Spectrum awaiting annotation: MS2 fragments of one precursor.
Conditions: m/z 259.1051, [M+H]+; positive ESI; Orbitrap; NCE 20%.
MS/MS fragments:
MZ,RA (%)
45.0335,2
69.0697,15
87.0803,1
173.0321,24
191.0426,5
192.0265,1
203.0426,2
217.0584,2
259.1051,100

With [M+H]+ as the ion type, we get M = 259.1051 - 1.0073 = 258.0978.
Within 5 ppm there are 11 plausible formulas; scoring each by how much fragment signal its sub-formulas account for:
C10H10N8O +0.3 ppm, 98%
C12H13F3N2O -0.7 ppm, 98%
C7H19N2O6P -1.0 ppm, 98%
Coverage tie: C12H13F3N2O and C10H10N8O. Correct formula C12H13F3N2O, mass error -0.7 ppm, RDBE 6.
Here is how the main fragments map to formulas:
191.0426 C7H6F3N2O+, loss of C5H8
173.0321 C7H4F3N2+, loss of C5H10O
69.0697 C5H9+, loss of C7H5F3N2O
Identified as CC(C)C1COC(c2ccc(C(F)(F)F)cn2)=N1 (molecular formula C12H13F3N2O).
